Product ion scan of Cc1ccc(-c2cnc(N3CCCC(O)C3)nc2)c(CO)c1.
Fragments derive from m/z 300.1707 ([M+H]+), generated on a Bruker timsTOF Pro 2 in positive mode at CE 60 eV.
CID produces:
	115.055=0.47
	117.070=0.36
	127.055=0.25
	128.062=0.51
	129.070=1.00
	144.081=0.33
	145.065=0.34
Ion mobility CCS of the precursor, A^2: 173.2
